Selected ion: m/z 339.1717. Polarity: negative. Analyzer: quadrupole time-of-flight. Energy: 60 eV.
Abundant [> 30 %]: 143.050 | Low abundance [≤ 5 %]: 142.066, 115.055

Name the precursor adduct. [M-H]-. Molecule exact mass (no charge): 340.1787. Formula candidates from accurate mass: C12H26ClFN6O2 (0.0 ppm), C20H24N2O3 (+0.8 ppm), C20H27ClF2 (+6.0 ppm), C13H29FN4OS2 (+6.7 ppm), C17H28N2O3S (-9.1 ppm); 42 CHNOPSFCl formulas within 10 ppm. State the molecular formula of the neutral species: C20H24N2O3. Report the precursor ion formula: C20H23N2O3-. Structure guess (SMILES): C1(C(N)=O)CCCC(NC(=O)C(C)Oc2cccc3ccccc23)C1.
